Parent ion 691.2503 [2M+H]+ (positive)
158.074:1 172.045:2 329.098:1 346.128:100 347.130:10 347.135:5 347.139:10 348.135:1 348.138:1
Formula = C19H15N5O2
Fragments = 346.128 C19H16N5O2+
Rdbe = 15
Groups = amide; benzene ring; pyridine; pyrazole
Smiles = O=C(Nc1cnn(Cc2ccncc2)c1)c1cc(O)nc2ccccc12
Instrument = Bruker timsTOF Pro 2
Collision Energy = 40 eV
Ccs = 254.4
